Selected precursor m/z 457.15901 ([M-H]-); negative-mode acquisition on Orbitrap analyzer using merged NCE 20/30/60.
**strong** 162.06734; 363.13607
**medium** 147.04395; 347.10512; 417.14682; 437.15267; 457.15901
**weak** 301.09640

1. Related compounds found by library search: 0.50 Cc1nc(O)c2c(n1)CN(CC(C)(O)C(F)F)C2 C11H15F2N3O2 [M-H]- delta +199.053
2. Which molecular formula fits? C22H21F3N6O2
3. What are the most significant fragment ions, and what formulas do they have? 437.15267 C22H19F2N6O2-, 417.14682 C22H18FN6O2-
4. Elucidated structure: FC(F)(F)c1cnc(Nc2cc(OC)ncc2C)nc1Nc1ccc(C)cc1NC(=O)C=C
